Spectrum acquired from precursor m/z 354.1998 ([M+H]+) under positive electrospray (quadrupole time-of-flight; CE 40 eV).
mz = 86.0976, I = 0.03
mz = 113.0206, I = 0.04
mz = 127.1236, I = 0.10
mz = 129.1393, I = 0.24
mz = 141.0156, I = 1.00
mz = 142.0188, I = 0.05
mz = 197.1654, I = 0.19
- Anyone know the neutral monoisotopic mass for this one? 353.1915
- Candidate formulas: C18H25F2N3O2 (+2.9 ppm), C8H23F4N9O2 (+4.1 ppm), C15H32ClN3O2S (+6.1 ppm), C18H31N3S2 (-9.7 ppm); 35 CHNOPSFCl formulas within 10 ppm
- Proposed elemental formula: C18H25F2N3O2
- Parent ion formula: C18H26F2N3O2+
- Major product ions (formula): 197.1654 C11H21N2O+; 141.0156 C7H3F2O+; 129.1393 C7H17N2+; 127.1236 C7H15N2+; 113.0206 C6H3F2+; 86.0976 C5H12N+
- What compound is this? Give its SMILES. CCCN1CCN(C(=O)CCCNC(=O)c2ccc(F)cc2F)CC1
- So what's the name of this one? 2,4-difluoro-N-[4-oxo-4-(4-propylpiperazin-1-yl)butyl]benzamide
